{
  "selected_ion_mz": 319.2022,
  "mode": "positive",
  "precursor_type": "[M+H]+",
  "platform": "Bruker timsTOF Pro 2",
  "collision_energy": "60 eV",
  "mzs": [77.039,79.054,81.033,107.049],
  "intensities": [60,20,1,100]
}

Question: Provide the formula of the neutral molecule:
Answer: C18H26N2O3
Question: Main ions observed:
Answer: 107.049 C7H7O+; 79.054 C6H7+; 77.039 C6H5+
Question: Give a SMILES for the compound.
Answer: CC1CN(Cc2cccc(OC3CCCC3)c2)CC(C(N)=O)O1
Question: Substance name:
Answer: (6R)-4-{[3-(cyclopentyloxy)phenyl]methyl}-6-methylmorpholine-2-carboxamide
